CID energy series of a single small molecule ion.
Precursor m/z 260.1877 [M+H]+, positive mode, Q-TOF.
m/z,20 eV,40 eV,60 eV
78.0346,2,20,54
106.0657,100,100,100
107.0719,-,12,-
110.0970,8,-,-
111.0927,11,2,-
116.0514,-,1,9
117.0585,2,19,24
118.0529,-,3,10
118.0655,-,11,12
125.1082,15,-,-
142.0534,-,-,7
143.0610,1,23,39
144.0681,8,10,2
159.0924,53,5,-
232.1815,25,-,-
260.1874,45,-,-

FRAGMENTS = 106.0657 C7H8N+; 78.0346 C5H4N+
FORMULA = C14H21N5
SMILES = CC(C)N(C)Cc1cn(C(C)c2ccccn2)nn1
